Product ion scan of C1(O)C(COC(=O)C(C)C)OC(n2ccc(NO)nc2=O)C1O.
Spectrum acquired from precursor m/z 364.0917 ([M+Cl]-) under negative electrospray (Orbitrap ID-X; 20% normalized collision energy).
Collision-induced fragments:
abundant: 328.113 | less abundant: 126.030, 168.041 | low abundance: 240.062
